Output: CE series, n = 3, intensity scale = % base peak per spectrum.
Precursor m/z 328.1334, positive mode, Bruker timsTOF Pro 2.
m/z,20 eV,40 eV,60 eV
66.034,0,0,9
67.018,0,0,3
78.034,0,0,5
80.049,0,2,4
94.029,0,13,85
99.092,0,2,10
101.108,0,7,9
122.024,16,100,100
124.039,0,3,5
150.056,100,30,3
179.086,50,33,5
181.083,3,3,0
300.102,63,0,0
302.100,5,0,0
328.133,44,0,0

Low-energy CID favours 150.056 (C8H8NO2+), whereas high-energy CID favours 122.024 (C6H4NO2+).
Adduct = [M+H]+
Fragments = 300.102 C12H18N3O4S+, 150.056 C8H8NO2+, 122.024 C6H4NO2+, 94.029 C5H4NO+
Formula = C14H21N3O4S
Smiles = CCOc1ncccc1C(=O)N1CCCN(S(C)(=O)=O)CC1
